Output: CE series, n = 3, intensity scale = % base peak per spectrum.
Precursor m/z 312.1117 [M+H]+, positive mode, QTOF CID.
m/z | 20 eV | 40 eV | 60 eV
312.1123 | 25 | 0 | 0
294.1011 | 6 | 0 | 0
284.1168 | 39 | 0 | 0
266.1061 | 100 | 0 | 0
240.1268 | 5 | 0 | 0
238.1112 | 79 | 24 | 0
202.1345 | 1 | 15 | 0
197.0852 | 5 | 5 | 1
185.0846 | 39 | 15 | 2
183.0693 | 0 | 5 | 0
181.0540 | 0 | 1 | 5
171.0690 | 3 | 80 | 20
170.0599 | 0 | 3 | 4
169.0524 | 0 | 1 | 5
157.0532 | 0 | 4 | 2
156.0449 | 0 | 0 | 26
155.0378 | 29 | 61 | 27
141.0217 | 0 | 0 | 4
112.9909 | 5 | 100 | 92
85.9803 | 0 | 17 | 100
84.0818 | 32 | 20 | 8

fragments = 284.1168 C13H19ClN3O2+, 266.1061 C13H17ClN3O+, 238.1112 C12H17ClN3+, 202.1345 C12H16N3+, 155.0378 C7H8ClN2+, 112.9909 C4H2ClN2+, 84.0818 C5H10N+
formula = C14H18ClN3O3
name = 2-{1-[5-chloro-2-(propan-2-yl)pyrimidin-4-yl]-N-cyclopropylformamido}propanoic acid
smiles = O=C(c1nc(C(C)C)ncc1Cl)N(C1CC1)C(C)C(=O)O
